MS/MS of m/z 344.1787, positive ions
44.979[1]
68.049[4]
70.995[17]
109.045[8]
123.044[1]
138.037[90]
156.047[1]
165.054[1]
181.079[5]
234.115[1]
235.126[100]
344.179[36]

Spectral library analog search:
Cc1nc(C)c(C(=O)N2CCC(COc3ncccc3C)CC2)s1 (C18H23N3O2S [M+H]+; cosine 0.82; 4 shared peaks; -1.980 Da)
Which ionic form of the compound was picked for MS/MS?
[M+H]+
Formula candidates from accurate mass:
C11H21N9O4 (-0.7 ppm), C19H25N3OS (-1.2 ppm), C11H27ClFN7S (-2.0 ppm), C10H25N5O8 (+3.2 ppm); 20 CHNOPSFCl formulas within 5 ppm
Formula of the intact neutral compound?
C19H25N3OS
What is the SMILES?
n1c(CN2CCCC(COc3cccc(C)n3)C2)csc1C1CC1
Instrument:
Orbitrap ID-X
CE:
NCE 20/30/60 merged
